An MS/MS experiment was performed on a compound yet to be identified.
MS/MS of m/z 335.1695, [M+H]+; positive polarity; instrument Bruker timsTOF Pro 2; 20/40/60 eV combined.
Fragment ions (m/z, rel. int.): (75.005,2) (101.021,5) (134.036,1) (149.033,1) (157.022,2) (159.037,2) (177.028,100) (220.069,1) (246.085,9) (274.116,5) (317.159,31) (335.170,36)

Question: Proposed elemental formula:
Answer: C14H21F3N4O2
Question: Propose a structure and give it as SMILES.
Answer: Cn1cc(C(=O)N2CCN(CC(C)(C)O)CC2)c(C(F)(F)F)n1
